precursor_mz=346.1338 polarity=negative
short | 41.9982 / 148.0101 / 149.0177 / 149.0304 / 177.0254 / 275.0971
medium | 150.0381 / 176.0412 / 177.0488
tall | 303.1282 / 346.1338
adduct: [M-H]-
formula: C16H21N5O2S
smiles: N#Cc1c(NC(=O)CN2CCC(NC(N)=O)C2)sc2c1CCCC2
name: 2-[3-(carbamoylamino)pyrrolidin-1-yl]-N-(3-cyano-4,5,6,7-tetrahydro-1-benzothiophen-2-yl)acetamide
instrument: Orbitrap ID-X, MSn scans merged into one pseudo-MS2
collision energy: NCE 20/30/40/60 merged
